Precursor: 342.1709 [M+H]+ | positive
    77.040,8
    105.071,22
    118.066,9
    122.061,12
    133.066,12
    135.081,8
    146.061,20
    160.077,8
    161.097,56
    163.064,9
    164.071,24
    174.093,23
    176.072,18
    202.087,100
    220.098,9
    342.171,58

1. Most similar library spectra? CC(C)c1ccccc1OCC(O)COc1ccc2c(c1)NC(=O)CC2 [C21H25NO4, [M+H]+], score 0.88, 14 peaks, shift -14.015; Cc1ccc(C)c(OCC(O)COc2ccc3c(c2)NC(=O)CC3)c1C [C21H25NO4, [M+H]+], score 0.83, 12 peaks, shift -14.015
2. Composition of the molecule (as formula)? C20H23NO4
3. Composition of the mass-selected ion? C20H24NO4+
4. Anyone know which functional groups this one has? lactam, alcohol, benzene ring
5. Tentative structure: CCc1cccc(OCC(O)COc2ccc3c(c2)NC(=O)CC3)c1
6. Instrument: Bruker timsTOF Pro 2
7. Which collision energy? stepped 20/40/60 eV
8. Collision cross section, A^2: 175.4
